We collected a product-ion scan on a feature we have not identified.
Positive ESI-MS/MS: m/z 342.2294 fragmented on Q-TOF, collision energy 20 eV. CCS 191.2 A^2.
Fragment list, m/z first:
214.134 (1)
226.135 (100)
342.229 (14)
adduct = [M+H]+
formula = C19H27N5O
smiles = CC(C)NC(=O)CNCc1cn(C2CCCC2)nc1-c1ccccn1
